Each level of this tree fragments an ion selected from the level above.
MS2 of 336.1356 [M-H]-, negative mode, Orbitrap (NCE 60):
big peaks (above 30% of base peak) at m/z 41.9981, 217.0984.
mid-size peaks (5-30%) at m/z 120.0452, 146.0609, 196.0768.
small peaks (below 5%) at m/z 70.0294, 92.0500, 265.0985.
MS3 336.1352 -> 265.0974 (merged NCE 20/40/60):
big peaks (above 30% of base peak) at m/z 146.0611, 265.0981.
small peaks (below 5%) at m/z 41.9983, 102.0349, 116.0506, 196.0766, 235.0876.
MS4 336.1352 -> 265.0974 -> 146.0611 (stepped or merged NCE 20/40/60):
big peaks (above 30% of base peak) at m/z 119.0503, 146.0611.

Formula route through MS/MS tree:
C19H18N3O3- -(C3H5NO)-> C16H13N2O2- -(C7H5NO)-> C9H8NO-
Chemical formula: C19H19N3O3
Connectivity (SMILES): O=C1CCN(C(=O)c2ccc(C(=O)Nc3ccccc3)cc2)CCN1
